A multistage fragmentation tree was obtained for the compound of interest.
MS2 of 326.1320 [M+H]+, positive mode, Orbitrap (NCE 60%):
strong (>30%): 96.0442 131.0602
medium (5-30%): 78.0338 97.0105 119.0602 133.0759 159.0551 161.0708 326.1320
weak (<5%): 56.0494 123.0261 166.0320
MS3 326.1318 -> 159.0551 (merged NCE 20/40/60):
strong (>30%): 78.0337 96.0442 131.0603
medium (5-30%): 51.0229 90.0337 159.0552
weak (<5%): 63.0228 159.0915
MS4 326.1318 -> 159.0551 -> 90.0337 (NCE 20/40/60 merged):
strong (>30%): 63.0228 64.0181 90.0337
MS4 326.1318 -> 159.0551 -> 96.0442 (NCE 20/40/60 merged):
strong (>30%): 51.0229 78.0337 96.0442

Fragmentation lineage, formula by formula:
C18H20N3OS+ -(C9H13NS)-> C9H7N2O+ -(C3H3NO)-> C6H4N+
C18H20N3OS+ -(C9H13NS)-> C9H7N2O+ -(C4HN)-> C5H6NO+
Formula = C18H19N3OS
Smiles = C1(c2cccs2)CCN(C(=O)c2c(C)nc3ccccn23)CC1
